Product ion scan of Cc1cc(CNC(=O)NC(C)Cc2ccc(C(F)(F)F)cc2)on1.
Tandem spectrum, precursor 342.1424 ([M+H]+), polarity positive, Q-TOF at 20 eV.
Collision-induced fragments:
182.0927 ... 100% "C8H12N3O2+"
342.1428 ... 39% "C16H19F3N3O2+"
164.0875 ... 32% "C10H11FN+"
322.1364 ... 29% "C16H18F2N3O2+"
72.0450 ... 23% "C3H6NO+"
167.0672 ... 17% "C10H9F2+"
113.0714 ... 15% "C5H9N2O+"
96.0449 ... 14% "C5H6NO+"
187.0735 ... 8% "C10H10F3+"
204.0997 ... 8% "C10H13F3N+"
159.0421 ... 7% "C8H6F3+"
141.0517 ... 4%
184.0933 ... 4% "C10H12F2N+"
156.0772 ... 3% "C6H10N3O2+"
Ion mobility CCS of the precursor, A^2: 170.3
